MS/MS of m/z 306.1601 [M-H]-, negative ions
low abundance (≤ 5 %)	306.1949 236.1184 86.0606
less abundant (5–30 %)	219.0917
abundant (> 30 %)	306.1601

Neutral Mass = 307.1685
Formula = C19H21N3O
Precursor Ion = C19H20N3O-
Smiles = CC(C)C(=O)NC(Cc1ccccc1)c1nc2ccccc2[nH]1
Name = N-[1-(1H-benzimidazol-2-yl)-2-phenylethyl]-2-methylpropanamide
Instrument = Orbitrap ID-X
Collision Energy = 20% (normalized)
